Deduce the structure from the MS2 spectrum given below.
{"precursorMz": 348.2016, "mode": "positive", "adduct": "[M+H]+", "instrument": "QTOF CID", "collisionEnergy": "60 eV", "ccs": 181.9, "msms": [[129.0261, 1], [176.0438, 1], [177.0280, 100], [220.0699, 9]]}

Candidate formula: C15H24F3N5O. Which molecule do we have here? 1-methyl-3-(trifluoromethyl)-N-[2-(3,3,4-trimethylpiperazin-1-yl)ethyl]-1H-pyrazole-5-carboxamide. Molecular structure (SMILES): CN1CCN(CCNC(=O)c2cc(C(F)(F)F)nn2C)CC1(C)C.
